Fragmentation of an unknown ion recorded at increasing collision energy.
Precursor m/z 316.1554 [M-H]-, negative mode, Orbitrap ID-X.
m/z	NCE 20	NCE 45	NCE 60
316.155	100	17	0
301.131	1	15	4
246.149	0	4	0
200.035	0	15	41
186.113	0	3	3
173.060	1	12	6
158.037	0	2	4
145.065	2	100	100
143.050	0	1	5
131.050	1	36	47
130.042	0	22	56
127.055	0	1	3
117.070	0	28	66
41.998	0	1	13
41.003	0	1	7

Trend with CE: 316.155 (C18H22NO4-) dominant early, 145.065 (C10H9O-) dominant late.
Formula: C18H23NO4
Name: 4-acetyl-3-hydroxy-1-(3-isopropoxypropyl)-5-phenyl-1,5-dihydro-2H-pyrrol-2-one
Smiles: CC(=O)C1=C(O)C(=O)N(CCCOC(C)C)C1c1ccccc1
